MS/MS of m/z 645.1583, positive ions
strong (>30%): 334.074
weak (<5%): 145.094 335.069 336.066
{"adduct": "[2M+Na]+", "formula": "C12H14FN5O2S", "fragments": "334.074 C12H14FN5NaO2S+", "instrument": "Bruker timsTOF Pro 2", "collision_energy": "60 eV", "ccs": "244.2"}
